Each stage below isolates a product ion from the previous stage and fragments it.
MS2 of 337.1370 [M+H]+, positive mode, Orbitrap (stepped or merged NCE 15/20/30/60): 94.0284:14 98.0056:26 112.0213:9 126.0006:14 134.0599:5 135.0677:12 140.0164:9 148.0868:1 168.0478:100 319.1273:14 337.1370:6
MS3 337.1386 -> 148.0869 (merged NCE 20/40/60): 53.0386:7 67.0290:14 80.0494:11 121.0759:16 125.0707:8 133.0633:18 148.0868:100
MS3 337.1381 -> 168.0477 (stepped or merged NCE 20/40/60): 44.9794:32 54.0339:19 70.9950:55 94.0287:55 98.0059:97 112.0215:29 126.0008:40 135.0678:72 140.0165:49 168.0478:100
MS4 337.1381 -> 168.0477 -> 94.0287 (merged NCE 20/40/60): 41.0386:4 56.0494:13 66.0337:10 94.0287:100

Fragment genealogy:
C17H22FN2O2S+ -(C9H12FNO)-> C8H10NOS+
FORMULA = C17H21FN2O2S
SMILES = c1(C2CCCO2)ncc(CNCC(C)(O)c2ccc(F)cc2)s1
